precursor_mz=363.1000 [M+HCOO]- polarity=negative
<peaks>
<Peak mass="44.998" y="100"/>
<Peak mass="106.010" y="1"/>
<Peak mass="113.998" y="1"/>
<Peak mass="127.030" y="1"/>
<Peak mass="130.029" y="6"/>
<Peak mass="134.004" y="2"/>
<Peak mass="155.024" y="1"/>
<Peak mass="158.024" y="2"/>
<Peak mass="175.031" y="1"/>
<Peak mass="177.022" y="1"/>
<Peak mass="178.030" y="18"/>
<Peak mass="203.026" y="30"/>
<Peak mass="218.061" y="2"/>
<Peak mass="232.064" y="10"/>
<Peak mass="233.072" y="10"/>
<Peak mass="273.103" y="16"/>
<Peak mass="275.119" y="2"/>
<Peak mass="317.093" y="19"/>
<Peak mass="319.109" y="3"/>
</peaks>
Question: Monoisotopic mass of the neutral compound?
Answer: 318.1016
Question: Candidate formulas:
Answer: C16H15FN2O4 (+0.7 ppm), C12H20ClN4O2P (+1.8 ppm), C11H19ClN6OS (-3.6 ppm), C8H22N4O5S2 (-4.3 ppm), C13H22ClF3OS (-4.4 ppm); 35 CHNOPSFCl formulas within 5 ppm
Question: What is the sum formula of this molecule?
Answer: C16H15FN2O4
Question: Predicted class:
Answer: Quinoline carboxylic acids
Question: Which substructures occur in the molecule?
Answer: carboxylic acid; primary amine; benzene ring; pyridine; aryl fluoride
Question: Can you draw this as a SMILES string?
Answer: CC1COc2c(C3(N)CC3)c(F)cc3c(=O)c(C(=O)O)cn1c23
Question: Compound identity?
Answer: Pazufloxacin
Question: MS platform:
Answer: Orbitrap ID-X, MSn scans merged into one pseudo-MS2
Question: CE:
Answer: NCE 15/20/40/60 merged
